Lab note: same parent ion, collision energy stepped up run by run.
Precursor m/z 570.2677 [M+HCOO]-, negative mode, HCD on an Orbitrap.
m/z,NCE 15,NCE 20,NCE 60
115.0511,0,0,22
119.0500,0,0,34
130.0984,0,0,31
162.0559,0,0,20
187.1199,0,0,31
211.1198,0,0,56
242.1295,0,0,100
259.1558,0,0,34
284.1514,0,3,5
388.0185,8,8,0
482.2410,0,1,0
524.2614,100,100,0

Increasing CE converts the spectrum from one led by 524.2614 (C26H34N7O5-) to one led by 242.1295 (C14H16N3O-).
Q: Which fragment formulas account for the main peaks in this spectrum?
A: 524.2614 C26H34N7O5-; 259.1558 C14H19N4O-; 242.1295 C14H16N3O-; 211.1198 C9H15N4O2-; 187.1199 C7H15N4O2-; 162.0559 C9H8NO2-; 119.0500 C8H7O-; 115.0511 C4H7N2O2-
Q: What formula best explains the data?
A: C26H35N7O5
Q: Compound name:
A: DTP3
Q: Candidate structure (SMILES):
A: N(CCCC(NC(=O)C(Cc1ccc(O)cc1)NC(C)=O)C(=O)NC(Cc1ccccc1)C(N)=O)=C(N)N
